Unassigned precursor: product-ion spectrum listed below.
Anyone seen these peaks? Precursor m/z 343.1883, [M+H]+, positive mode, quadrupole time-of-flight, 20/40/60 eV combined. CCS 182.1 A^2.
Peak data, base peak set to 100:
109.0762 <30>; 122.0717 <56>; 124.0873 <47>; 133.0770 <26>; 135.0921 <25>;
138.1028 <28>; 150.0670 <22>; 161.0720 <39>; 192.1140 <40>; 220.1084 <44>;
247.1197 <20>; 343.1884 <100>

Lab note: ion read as [M+H]+, so M = 343.1883 - 1.0073 = 342.1810 Da.
Accurate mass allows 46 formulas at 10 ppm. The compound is C17H22N6O2 (+1.8 ppm, 10 rings plus double bonds).
Explaining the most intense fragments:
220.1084 C11H14N3O2+, loss of C6H9N3
192.1140 C10H14N3O+, loss of C7H9N3O
161.0720 C9H9N2O+, loss of C8H14N4O
124.0873 C6H10N3+, loss of C11H13N3O2
122.0717 C6H8N3+, loss of C11H15N3O2
Annotated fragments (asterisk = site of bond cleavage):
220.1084 *C(=O)C1CC(=O)N(C)C1c1cnn(C)c1C
192.1140 *C1CC(=O)N(C)C1c1cnn(C)c1C
124.0873 *N1CCn2cncc2C1
122.0717 *N1CCn2cncc2C1
The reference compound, Cc1c(C2C(C(=O)N3CCn4cncc4C3)CC(=O)N2C)cnn1C, has the formula C17H22N6O2.
Some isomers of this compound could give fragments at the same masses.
